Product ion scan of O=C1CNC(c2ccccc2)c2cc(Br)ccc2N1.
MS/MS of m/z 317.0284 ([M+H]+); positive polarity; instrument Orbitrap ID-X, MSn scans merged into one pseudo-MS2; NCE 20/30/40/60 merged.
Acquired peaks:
51.023 3
63.023 3
65.038 33
89.038 7 (C7H5+)
90.046 8 (C7H6+)
91.054 79 (C7H7+)
103.042 6 (C7H5N+)
108.081 3 (C7H10N+)
152.062 13
153.070 8
179.073 4 (C13H9N+)
180.081 100 (C13H10N+)
181.089 48 (C13H11N+)
181.960 5 (C7H5BrN+)
193.089 6 (C14H11N+)
209.955 14 (C8H5BrNO+)
216.951 15
260.007 78 (C13H11BrN+)
317.029 16 (C15H14BrN2O+)
